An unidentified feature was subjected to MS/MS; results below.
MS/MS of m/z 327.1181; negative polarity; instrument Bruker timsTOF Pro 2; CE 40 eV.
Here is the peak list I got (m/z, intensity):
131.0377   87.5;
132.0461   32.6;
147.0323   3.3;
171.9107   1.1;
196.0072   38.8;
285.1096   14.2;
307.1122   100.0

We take [M-H]-, so the intact neutral weighs 327.1181 + 1.0073 = 328.1254 Da.
My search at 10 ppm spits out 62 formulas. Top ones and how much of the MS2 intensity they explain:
C15H21FN2O3S -1.0 ppm, 100%
C15H19ClF2N4 -3.8 ppm, 98%
C10H16F4N6O2 -5.2 ppm, 88%
C15H18F2N2O4 +5.8 ppm, 95%
Fragment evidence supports C15H21FN2O3S and C15H19ClF2N4 equally; accepted formula C15H21FN2O3S at -1.0 ppm with RDBE 6.
Main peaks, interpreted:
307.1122 C15H19N2O3S-, loss of hydrogen fluoride (FH)
285.1096 C13H18FN2O2S-, loss of ketene (C2H2O)
196.0072 C8H6NO3S-, loss of C7H14FN
132.0461 C8H6NO-, loss of C7H14FNO2S
131.0377 C8H5NO-, loss of C7H15FNO2S
Matched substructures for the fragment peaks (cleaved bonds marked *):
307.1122 *c1ccc(S(=O)(=O)NCC2(C)CCCC2)cc1NC(C)=O
285.1096 *Nc1cc(S(=O)(=O)NCC2(C)CCCC2)ccc1F
196.0072 *c1ccc(S(*)(=O)=O)cc1NC(C)=O
132.0461 *c1ccc(*)c(NC(C)=O)c1
Identified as CC(=O)Nc1cc(S(=O)(=O)NCC2(C)CCCC2)ccc1F (molecular formula C15H21FN2O3S).
